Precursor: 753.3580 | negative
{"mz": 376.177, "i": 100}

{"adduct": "[2M-H]-", "formula": "C20H27NO6", "precursor_ion": "C40H53N2O12-", "smiles": "O=C(O)CCN(C(=O)c1ccc(OCC2CCCO2)cc1)C1CCOCC1", "instrument": "Bruker timsTOF Pro 2", "collision_energy": "20 eV", "ccs": "275.0"}
